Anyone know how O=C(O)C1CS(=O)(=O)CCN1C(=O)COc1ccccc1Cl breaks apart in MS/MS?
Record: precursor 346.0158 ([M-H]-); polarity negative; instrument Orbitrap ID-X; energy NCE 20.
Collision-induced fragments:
Dominant at m/z 210.0319 [C10H9ClNO2-].
Intermediate at m/z 126.9952 [C6H4ClO-], 302.0255 [C12H13ClNO4S-].
Minor at m/z 126.0191 [C5H4NO3-], 152.0266 [C8H7ClN-].
